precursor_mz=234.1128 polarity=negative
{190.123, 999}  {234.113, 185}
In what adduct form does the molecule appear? [M-H]-. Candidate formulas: C8H18ClN5O (+0.4 ppm), C7H18N5O2P (+1.1 ppm), C13H17NO3 (-3.3 ppm); 5 CHNOPSFCl formulas within 5 ppm. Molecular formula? C13H17NO3. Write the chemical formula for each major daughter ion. 190.123 C12H16NO-. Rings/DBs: 6. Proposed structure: CC(C)(C)CNC(=O)c1ccc(C(=O)O)cc1. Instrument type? Orbitrap ID-X, MSn scans merged into one pseudo-MS2. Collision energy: stepped or merged NCE 20/30/40/60.
